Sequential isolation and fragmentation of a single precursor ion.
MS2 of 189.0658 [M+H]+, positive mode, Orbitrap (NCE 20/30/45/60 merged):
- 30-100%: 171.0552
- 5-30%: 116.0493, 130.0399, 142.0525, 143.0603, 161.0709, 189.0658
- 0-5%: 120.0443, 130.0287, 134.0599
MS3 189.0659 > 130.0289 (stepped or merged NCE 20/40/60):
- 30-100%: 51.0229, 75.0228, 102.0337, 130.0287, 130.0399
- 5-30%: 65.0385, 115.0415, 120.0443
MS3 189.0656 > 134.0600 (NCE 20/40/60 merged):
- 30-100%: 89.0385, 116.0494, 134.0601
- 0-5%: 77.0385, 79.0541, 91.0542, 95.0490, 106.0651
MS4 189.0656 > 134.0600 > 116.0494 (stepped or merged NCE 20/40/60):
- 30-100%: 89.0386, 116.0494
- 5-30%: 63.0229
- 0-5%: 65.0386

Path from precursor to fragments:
C10H9N2O2+ -(C2H5NO)-> C8H4NO+
C10H9N2O2+ -(C2HNO)-> C8H8NO+ -(H2O)-> C8H6N+
formula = C10H8N2O2
name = 2-(1H-imidazol-2-yl)benzoic acid
smiles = O=C(O)c1ccccc1-c1ncc[nH]1
